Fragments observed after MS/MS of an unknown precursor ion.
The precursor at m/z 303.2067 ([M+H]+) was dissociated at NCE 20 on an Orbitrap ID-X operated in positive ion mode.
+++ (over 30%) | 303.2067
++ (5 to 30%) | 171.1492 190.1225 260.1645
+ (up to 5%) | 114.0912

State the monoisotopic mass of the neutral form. 302.1994. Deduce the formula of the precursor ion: C18H27N2O2+. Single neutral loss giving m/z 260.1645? C2H5N. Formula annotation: C18H26N2O2. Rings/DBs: 7. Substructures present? amide; tertiary amine; benzene ring. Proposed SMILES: Cc1cccc(CC(=O)N2CCCN(C3CCOC3)CC2)c1.
